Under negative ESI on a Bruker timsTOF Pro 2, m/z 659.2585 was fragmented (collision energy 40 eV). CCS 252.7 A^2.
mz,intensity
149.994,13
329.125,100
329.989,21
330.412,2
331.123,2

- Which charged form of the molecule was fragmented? [2M-H]-
- From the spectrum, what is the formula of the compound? C14H20F2N4OS
- Structure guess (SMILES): CC1(C)C2CCC1(C)C(NC(=O)Nc1nnc(C(F)F)s1)C2
